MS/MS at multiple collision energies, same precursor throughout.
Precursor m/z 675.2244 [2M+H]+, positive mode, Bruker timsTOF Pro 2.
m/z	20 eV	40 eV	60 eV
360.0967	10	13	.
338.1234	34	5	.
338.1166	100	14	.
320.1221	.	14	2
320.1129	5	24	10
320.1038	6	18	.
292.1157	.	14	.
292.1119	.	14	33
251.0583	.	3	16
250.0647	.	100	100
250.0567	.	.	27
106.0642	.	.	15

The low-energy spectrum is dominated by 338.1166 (C15H20N3O4S+), the high-energy spectrum by 250.0647 (C11H12N3O2S+).
Question: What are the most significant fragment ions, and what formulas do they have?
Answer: 338.1166 C15H20N3O4S+, 250.0647 C11H12N3O2S+, 106.0642 C7H8N+
Question: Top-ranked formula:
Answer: C15H19N3O4S
Question: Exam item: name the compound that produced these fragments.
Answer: 2-{[4-(5-methyl-1H-pyrazole-4-sulfonamido)phenyl]methyl}butanoic acid
Question: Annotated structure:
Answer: CCC(Cc1ccc(NS(=O)(=O)c2cn[nH]c2C)cc1)C(=O)O
